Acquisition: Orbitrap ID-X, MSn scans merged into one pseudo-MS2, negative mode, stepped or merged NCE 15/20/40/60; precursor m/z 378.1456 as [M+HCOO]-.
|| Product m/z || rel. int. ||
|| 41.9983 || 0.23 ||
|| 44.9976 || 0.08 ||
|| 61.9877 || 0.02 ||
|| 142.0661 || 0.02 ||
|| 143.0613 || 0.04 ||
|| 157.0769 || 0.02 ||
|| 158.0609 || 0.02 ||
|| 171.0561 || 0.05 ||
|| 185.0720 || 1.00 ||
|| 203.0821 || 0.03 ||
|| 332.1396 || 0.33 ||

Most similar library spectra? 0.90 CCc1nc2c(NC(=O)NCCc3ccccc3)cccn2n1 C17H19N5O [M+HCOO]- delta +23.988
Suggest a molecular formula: C20H19N3O2
Neutral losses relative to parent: CH2O2 (formic acid from the adduct) to 332.1396
Are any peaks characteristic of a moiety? 41.9983 = cyanate
Enter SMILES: CC(NC(=O)Cn1cnc(-c2ccccc2)cc1=O)c1ccccc1
